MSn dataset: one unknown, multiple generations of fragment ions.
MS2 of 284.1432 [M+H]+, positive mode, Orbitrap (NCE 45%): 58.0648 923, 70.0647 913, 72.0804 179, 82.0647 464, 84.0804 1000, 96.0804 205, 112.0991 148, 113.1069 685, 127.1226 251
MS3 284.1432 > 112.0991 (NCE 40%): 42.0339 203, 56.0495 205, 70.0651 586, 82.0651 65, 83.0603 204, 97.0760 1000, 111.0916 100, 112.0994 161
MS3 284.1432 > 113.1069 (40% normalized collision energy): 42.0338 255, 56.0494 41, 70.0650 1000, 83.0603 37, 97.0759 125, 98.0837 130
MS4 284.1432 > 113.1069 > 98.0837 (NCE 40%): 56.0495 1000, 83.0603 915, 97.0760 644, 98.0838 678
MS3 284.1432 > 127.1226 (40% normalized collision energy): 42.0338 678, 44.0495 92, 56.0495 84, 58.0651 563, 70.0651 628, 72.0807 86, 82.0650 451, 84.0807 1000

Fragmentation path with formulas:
C13H22N3O2S+ -(C7H10NO2S)-> C6H12N2+
C13H22N3O2S+ -(C7H9NO2S)-> C6H13N2+ -(CH3)-> C5H10N2+
C13H22N3O2S+ -(C6H7NO2S)-> C7H15N2+
Formula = C13H21N3O2S
Smiles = CN1CCN(C)C(CNS(=O)(=O)c2ccccc2)C1
Name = N-[(1,4-dimethylpiperazin-2-yl)methyl]benzenesulfonamide
